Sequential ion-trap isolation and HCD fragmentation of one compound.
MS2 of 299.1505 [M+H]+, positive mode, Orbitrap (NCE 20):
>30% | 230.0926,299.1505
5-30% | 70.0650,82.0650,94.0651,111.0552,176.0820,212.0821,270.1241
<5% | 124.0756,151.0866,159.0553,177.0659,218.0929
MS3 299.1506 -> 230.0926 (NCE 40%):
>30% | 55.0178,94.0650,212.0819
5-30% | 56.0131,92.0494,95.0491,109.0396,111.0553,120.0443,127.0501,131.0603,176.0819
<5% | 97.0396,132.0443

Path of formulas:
C16H19N4O2+ -(C4H7N)-> C12H12N3O2+
1. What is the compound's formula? C16H18N4O2
2. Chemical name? 2-(5-{5-azaspiro[2.4]heptan-1-yl}-1,2,4-oxadiazol-3-yl)-N-phenylacetamide
3. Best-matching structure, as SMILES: O=C(Cc1noc(C2CC23CCNC3)n1)Nc1ccccc1
